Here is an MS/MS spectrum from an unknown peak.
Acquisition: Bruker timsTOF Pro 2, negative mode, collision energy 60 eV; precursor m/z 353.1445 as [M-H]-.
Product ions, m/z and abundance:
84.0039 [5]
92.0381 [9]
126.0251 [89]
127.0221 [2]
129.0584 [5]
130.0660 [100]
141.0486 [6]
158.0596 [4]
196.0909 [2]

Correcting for [M-H]-, the parent compound comes out at 353.1445 + 1.0073 = 354.1518 Da.
Elemental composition C19H22N4OS (+1.0 ppm, RDBE 11), picked from 66 formulas within 10 ppm.
Interpreting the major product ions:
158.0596 C10H8NO-, loss of C9H13N3S
141.0486 C6H9N2S-, loss of C13H12N2O
130.0660 C9H8N-, loss of C10H13N3OS
129.0584 C9H7N-, loss of C10H14N3OS
126.0251 C5H6N2S-, loss of C14H15N2O
92.0381 C5H4N2-, loss of C14H17N2OS
The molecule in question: 3-[4-(4,5-dimethyl-1,3-thiazol-2-yl)piperazine-1-carbonyl]-2-methyl-1H-indole (C19H22N4OS), SMILES Cc1nc(N2CCN(C(=O)c3c(C)[nH]c4ccccc34)CC2)sc1C.
